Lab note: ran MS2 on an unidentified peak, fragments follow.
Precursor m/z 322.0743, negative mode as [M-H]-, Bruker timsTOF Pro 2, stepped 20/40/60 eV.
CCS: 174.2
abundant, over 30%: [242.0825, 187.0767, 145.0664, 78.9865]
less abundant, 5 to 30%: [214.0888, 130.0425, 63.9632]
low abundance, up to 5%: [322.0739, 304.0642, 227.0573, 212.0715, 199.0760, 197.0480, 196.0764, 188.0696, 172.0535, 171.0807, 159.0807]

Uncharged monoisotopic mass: 323.0827
Formula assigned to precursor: C15H16NO5S-
Base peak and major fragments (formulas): 242.0825 C14H12NO3-, 214.0888 C13H12NO2-, 187.0767 C12H11O2-, 172.0535 C11H8O2-, 145.0664 C10H9O-, 130.0425 C9H6O-, 78.9865 CH3O2S-, 63.9632 O2S-
m/z 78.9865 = CH3O2S-
The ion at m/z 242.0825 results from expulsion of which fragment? CH4O2S
What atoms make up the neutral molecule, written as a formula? C15H17NO5S
What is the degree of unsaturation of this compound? 8
Present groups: amide; alcohol; benzene ring; furan
Assigned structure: CCc1ccc2occ(C(=O)NC3CS(=O)(=O)CC3O)c2c1
Identified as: 5-ethyl-N-[(3S,4S)-4-hydroxy-1,1-dioxo-1lambda6-thiolan-3-yl]-1-benzofuran-3-carboxamide
